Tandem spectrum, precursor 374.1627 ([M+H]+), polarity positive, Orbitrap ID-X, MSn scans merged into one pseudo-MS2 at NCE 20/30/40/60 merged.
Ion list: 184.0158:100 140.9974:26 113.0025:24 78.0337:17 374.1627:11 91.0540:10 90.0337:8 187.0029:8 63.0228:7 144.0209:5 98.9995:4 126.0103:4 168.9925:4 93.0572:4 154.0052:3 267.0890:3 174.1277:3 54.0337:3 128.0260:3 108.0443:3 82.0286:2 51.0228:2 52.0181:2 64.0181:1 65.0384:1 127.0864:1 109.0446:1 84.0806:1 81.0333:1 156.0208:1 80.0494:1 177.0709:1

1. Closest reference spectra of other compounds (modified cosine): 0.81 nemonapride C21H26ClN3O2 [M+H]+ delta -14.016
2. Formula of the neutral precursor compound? C20H24ClN3O2
3. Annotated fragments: 184.0158 C8H7ClNO2+, 168.9925 C7H4ClNO2+, 144.0209 C6H7ClNO+, 126.0103 C6H5ClN+, 91.0540 C7H7+, 90.0337 C6H4N+, 78.0337 C5H4N+, 63.0228 C5H3+
4. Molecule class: Piperidines / Benzylpiperidines
5. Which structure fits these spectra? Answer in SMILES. COc1cc(N)c(Cl)cc1C(=O)NC1CCN(Cc2ccccc2)CC1
6. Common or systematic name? Clebopride
